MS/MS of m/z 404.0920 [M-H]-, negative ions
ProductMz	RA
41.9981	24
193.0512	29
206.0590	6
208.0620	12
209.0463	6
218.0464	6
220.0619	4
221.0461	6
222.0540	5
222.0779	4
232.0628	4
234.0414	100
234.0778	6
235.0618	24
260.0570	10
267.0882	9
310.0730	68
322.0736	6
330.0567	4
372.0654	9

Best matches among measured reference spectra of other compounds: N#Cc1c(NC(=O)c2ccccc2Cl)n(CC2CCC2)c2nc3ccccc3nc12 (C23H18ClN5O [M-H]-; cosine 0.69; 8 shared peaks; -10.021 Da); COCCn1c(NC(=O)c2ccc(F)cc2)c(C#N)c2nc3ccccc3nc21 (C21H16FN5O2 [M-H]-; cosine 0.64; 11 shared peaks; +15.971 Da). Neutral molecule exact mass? 405.0993. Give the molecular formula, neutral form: C21H16ClN5O2. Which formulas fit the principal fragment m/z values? 310.0730 C18H8N5O-, 234.0414 C12H4N5O-, 193.0512 C11H5N4-. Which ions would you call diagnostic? 41.9981 = cyanate. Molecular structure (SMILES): COCCn1c(NC(=O)c2ccccc2Cl)c(C#N)c2nc3ccccc3nc21. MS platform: Orbitrap ID-X. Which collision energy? 60% (normalized).
